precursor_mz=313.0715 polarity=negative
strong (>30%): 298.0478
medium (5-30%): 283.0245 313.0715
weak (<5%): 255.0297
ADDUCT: [M-H]-
NEUTRAL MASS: 314.0790
FORMULA: C17H14O6
CLASS: Phenylpropanoids and polyketides > Flavonoids
NP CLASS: Shikimates and Phenylpropanoids > Flavonoids
GROUPS: phenol; methoxy; benzene ring
SMILES: COc1cc(O)c2c(=O)c(OC)c(-c3ccc(O)cc3)oc2c1
NAME: Kumatakenin
REPORTED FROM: Glycyrrhiza glabra, Chiliadenus iphionoides and 42 more
INSTRUMENT: Orbitrap ID-X
COLLISION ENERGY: NCE 30
